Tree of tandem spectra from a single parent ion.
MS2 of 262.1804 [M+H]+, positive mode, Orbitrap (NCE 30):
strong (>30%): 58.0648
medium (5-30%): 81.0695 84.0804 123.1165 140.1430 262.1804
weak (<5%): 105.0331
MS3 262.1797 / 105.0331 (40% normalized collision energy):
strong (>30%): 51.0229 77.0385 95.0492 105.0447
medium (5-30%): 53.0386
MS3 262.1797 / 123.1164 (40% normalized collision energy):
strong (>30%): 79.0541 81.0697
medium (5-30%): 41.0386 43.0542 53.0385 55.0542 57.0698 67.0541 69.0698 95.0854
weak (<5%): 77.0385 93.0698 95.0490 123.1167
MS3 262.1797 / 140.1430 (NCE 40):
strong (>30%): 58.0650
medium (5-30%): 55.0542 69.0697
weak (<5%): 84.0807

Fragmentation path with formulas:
C16H24NO2+, minus C9H19NO gives C7H5O+
C16H24NO2+, minus C7H9NO2 gives C9H15+
C16H24NO2+, minus C7H6O2 gives C9H18N+
Predicted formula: C16H23NO2. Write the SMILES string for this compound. CC1(C)CC(OC(=O)c2ccccc2)CC(C)(C)N1.
